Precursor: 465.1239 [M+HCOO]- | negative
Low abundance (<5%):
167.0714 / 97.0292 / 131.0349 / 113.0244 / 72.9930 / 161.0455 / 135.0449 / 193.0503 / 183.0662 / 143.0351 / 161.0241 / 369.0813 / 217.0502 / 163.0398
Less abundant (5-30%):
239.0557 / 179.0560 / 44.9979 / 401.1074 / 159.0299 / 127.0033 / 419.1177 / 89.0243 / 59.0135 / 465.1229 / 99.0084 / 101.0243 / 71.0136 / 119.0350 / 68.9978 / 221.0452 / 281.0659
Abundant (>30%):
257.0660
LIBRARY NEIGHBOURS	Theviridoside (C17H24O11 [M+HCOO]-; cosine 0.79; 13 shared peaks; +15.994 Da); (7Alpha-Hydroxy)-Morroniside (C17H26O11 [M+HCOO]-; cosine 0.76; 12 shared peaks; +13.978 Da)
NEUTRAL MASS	420.1268
FORMULA	C17H24O12
FRAGMENTS	257.0660 C11H13O7-; 239.0557 C11H11O6-; 179.0560 C6H11O6-
DIAGNOSTIC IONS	59.0135 = acetate or sugar cross-ring ion
CLASS	Organic oxygen compounds > Organooxygen compounds > Carbohydrates and carbohydrate conjugates
NP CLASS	Terpenoids; Monoterpenoids
SMILES	COC(=O)C1=COC(OC2OC(CO)C(O)C(O)C2O)C2C3(C)OC3C(O)C12O
NAME	Sesamoside
MAIN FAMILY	Lamiaceae
INSTRUMENT	Orbitrap ID-X
COLLISION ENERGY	NCE 15/20/60 merged
